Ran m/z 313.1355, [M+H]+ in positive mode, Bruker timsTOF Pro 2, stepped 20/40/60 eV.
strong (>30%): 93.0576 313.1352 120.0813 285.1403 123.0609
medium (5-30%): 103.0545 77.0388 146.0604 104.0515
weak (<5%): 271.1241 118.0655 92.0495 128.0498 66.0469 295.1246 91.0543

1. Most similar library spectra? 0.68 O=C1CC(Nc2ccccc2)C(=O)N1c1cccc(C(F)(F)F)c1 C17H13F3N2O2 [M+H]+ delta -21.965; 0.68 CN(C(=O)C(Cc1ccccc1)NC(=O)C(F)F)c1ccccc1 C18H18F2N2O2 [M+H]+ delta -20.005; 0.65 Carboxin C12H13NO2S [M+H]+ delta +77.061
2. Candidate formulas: C18H17FN2O2 (+2.6 ppm), C13H18ClFN6 (+5.4 ppm), C16H25O2PS (-9.8 ppm); 40 CHNOPSFCl formulas within 10 ppm
3. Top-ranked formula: C18H17FN2O2
4. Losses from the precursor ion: CO (carbon monoxide) to 285.1403
5. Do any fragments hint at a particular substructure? 77.0388 = phenyl
6. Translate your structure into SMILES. O=C1CC(Nc2ccccc2)C(=O)N1CCc1ccccc1F
